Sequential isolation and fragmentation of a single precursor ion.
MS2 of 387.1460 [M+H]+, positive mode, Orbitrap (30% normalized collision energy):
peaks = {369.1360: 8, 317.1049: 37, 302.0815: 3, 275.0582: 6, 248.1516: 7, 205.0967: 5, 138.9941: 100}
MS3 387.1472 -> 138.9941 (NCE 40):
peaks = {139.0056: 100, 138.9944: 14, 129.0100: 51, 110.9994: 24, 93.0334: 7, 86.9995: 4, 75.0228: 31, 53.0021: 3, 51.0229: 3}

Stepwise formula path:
C21H24ClN2O3+ -(C14H20N2O2)-> C7H4ClO+
Formula: C21H23ClN2O3
Smiles: CCCN1C(=O)C(C)(C)COc2ccc(NC(=O)c3ccc(Cl)cc3)cc21
